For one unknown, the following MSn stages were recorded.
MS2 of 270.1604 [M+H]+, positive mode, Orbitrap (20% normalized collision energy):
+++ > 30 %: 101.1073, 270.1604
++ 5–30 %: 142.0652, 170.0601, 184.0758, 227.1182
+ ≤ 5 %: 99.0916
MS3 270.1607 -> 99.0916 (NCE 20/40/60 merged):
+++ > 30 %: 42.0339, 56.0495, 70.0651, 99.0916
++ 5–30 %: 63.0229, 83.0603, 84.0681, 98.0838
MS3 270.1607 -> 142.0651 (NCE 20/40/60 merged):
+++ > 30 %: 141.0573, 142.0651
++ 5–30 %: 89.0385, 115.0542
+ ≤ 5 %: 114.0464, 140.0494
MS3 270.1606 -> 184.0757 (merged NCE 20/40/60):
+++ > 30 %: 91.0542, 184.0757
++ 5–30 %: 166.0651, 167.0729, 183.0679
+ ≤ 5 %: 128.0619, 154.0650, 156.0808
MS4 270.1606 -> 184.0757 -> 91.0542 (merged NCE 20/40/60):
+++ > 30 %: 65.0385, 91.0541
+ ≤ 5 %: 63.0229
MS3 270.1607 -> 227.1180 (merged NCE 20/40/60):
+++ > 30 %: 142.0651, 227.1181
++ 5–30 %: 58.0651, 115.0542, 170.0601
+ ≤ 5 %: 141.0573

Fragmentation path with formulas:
C16H20N3O+ -(C11H9NO)-> C5H11N2+
C16H20N3O+ -(C6H12N2O)-> C10H8N+
C16H20N3O+ -(C4H10N2)-> C12H10NO+
C16H20N3O+ -(C2H5N)-> C14H15N2O+
- Molecular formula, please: C16H19N3O
- Structure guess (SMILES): CN1CCN(C(=O)Cc2cccc3ncccc23)CC1
